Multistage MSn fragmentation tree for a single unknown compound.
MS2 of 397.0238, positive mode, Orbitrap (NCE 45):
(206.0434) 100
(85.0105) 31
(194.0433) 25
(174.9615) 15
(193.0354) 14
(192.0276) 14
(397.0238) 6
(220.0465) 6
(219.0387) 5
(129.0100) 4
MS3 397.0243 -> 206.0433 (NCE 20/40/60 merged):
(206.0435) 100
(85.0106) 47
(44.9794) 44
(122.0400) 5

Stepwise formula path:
C17H15ClFN2O2S2+ -(C6H6ClNO2S)-> C11H9FNS+
{"adduct": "[M+H]+", "formula": "C17H14ClFN2O2S2", "smiles": "c1(F)ccc(-c2nc(CCNS(=O)(=O)c3cccc(Cl)c3)cs2)cc1"}
